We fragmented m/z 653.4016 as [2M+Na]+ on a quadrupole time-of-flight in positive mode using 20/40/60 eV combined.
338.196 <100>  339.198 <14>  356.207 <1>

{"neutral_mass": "315.2059", "formula": "C17H25N5O", "fragments": "338.196 C17H25N5NaO+"}
